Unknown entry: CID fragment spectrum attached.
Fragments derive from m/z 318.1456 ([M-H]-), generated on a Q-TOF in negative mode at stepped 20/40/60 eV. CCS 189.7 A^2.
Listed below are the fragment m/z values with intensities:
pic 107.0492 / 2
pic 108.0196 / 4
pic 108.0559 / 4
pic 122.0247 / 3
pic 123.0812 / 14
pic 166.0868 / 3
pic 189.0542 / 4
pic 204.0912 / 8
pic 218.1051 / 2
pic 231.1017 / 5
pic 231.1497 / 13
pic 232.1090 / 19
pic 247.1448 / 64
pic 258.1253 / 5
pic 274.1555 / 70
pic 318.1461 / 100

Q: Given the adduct [M-H]-, what is the neutral mass? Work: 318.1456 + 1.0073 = 319.1529 Da.
Within 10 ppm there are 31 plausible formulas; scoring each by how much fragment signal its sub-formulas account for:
C16H21N3O4 -1.0 ppm, 100%
C11H22ClN7O2 +1.6 ppm, 93%
C10H22N7O3P +2.2 ppm, 99%
C9H21N9O2S -3.2 ppm, 92%
Most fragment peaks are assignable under C16H21N3O4, so it is kept (-1.0 ppm, RDBE 8).
Given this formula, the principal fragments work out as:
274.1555 C15H20N3O2-, loss of carbon dioxide (CO2)
258.1253 C14H16N3O2-, loss of C2H4O2
232.1090 C12H14N3O2-, loss of C4H6O2
123.0812 C8H11O-, loss of C8H9N3O3
108.0559 C5H6N3-, loss of C11H14O4
108.0196 C4H2N3O-, loss of C12H18O3
Proposed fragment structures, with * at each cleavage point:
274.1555 *C(C)(C)n1cc(NC(=O)c2cc(C(C)C)oc2C)cn1
232.1090 *n1cc(NC(=O)c2cc(C(C)C)oc2C)cn1
123.0812 *c1cc(C(C)C)oc1C
108.0196 *C(=O)Nc1cnn(*)c1
In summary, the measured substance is Cc1oc(C(C)C)cc1C(=O)Nc1cnn(C(C)(C)C(=O)O)c1, of composition C16H21N3O4.
